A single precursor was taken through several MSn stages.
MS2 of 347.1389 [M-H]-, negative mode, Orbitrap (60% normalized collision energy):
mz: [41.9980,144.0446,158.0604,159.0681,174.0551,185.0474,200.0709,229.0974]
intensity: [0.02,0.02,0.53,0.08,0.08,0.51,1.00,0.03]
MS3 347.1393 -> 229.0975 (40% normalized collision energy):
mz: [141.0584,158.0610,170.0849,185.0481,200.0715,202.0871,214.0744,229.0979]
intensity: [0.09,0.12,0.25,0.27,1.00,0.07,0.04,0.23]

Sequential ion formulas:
C21H19N2O3- -(C8H6O)-> C13H13N2O2-
1. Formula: C21H20N2O3
2. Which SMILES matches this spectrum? c12cc(C(=O)OC)ccc1[nH]c1c2CCN(C(=O)Cc2ccccc2)C1
